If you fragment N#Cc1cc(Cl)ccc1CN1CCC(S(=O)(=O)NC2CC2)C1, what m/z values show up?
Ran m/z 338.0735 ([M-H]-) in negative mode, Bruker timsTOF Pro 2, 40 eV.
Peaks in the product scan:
strong (>30%): 120.0118 [C3H6NO2S-]
medium (5-30%): 63.9637 [O2S-] 283.0317 [C12H12ClN2O2S-]
weak (<5%): 135.9939 150.0109 [C8H5ClN-]
CCS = 178.5
